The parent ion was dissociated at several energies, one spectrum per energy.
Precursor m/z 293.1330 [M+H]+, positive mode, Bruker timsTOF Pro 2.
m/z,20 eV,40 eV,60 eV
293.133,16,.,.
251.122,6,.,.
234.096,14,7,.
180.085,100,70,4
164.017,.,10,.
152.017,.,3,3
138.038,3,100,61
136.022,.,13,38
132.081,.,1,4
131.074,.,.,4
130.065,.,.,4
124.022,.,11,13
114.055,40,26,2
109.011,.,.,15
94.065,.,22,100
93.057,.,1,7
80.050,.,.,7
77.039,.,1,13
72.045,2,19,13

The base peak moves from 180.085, C10H14NS+, at the lowest energy to 94.065, C6H8N+, at the highest.
Major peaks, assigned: 234.096 C13H16NOS+; 180.085 C10H14NS+; 138.038 C7H8NS+; 136.022 C7H6NS+; 124.022 C6H6NS+; 114.055 C5H8NO2+; 109.011 C6H5S+; 94.065 C6H8N+. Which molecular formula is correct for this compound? C15H20N2O2S. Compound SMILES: C(CNC(C)=O)C(=O)N1CCC(C)Sc2ccccc21.
